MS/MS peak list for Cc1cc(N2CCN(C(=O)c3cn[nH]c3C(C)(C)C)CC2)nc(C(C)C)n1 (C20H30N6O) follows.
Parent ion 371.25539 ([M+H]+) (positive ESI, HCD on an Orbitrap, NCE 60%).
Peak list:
high, 30-100%: [151.08638 [C8H11N2O+] / 178.13382 [C10H16N3+] / 220.14439 [C12H18N3O+] / 221.17595 [C12H21N4+]]
mid, 5-30%: [151.12293 / 152.11803 [C8H14N3+] / 164.11812 [C9H14N3+] / 219.16043 [C12H19N4+]]
